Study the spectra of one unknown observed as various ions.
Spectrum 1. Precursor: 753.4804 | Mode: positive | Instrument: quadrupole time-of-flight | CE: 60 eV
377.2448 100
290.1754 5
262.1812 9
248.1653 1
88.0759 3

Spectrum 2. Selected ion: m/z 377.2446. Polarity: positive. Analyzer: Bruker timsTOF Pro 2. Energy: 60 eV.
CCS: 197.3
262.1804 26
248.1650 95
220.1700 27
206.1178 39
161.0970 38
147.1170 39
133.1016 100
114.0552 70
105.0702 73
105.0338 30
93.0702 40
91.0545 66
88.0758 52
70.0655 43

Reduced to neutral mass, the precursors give 376.2366 from 753.4804 as [2M+H]+, 376.2373 from 377.2446 as [M+H]+.
Formula: C21H32N2O4. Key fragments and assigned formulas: from the [M+H]+ precursor, 248.1650 C15H22NO2+; 133.1016 C10H13+; 114.0552 C5H8NO2+; 88.0758 C4H10NO+; 70.0655 C4H8N+. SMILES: CC1(O)CN(C(=O)CC23CC4CC(C2)CC(C(=O)N2CC(C)(O)C2)(C4)C3)C1. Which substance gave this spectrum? 1-(3-hydroxy-3-methylazetidin-1-yl)-2-[3-(3-hydroxy-3-methylazetidine-1-carbonyl)adamantan-1-yl]ethan-1-one.
